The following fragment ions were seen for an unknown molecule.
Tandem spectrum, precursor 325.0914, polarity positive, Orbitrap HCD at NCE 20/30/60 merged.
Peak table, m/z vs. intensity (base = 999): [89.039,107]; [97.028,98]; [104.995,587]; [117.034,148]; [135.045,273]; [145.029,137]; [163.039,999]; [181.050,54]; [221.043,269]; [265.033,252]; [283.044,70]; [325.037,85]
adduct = [M+NH4]+
neutral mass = 307.0569
precursor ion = C9H18N4O7P+
fragments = 97.028 C5H5O2+
formula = C9H14N3O7P
rdbe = 5
class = Nucleosides, nucleotides, and analogues / Pyrimidine nucleotides
groups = alcohol; phosphate; pyrimidine
smiles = O(CC1OC(n2ccc(N)nc2=O)CC1O)P(=O)(O)O
name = [(2R,3S,5R)-3-hydroxy-5-(2-hydroxy-4-iminopyrimidin-1-yl)oxolan-2-yl]methyl dihydrogen phosphate
reported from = Escherichia coli
